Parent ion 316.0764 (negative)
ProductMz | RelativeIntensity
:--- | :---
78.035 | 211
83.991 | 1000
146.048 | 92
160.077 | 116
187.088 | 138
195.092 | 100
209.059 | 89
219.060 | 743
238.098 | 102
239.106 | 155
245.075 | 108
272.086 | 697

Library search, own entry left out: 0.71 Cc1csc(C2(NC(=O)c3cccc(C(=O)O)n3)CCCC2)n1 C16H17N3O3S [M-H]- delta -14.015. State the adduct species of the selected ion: [M-H]-. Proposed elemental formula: C15H15N3O3S. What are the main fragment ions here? 272.086 C14H14N3OS-; 187.088 C11H11N2O-; 146.048 C8H6N2O-; 83.991 C3H2NS-; 78.035 C5H4N-. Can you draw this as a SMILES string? O=C(O)c1cccc(C(=O)NC2(c3nccs3)CCCC2)n1. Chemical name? 6-{[1-(1,3-thiazol-2-yl)cyclopentyl]carbamoyl}pyridine-2-carboxylic acid. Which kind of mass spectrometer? Bruker timsTOF Pro 2. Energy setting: 40 eV. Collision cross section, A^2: 181.0.
